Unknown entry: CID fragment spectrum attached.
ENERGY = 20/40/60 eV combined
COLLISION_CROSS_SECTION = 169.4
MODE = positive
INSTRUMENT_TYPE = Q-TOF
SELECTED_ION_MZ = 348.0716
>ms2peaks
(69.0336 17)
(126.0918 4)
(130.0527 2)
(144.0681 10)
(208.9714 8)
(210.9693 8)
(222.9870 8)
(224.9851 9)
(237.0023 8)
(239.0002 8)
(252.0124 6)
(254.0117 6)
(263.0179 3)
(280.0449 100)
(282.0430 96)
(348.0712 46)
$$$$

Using [M+H]+, the arithmetic 348.0716 - 1.0073 gives 347.0643 Da for M.
Allowing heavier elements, C16H18BrN3O fits at +2.9 ppm (RDBE 9).
MS2 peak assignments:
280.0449 C12H15BrN3+, loss of C4H4O
252.0124 C10H11BrN3+, loss of C6H8O
237.0023 C10H10BrN2+, loss of C6H9NO
222.9870 C9H8BrN2+, loss of C7H11NO
208.9714 C8H6BrN2+, loss of C8H13NO
144.0681 C9H8N2+, loss of C7H11BrNO
69.0336 C4H5O+, loss of C12H14BrN3
Annotation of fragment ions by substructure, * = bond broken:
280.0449 *N1CCCN(c2ccc(Br)cc2C#N)CC1
69.0336 *C(=O)C1CC1
Assigned: 5-bromo-2-(4-cyclopropanecarbonyl-1,4-diazepan-1-yl)benzonitrile / C16H18BrN3O / N#Cc1cc(Br)ccc1N1CCCN(C(=O)C2CC2)CC1
